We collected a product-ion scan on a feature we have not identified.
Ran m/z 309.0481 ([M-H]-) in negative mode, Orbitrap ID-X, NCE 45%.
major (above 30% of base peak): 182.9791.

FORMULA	C14H15ClN2O2S
SMILES	O=C(CCC1CCCO1)Nc1nc2ccc(Cl)cc2s1
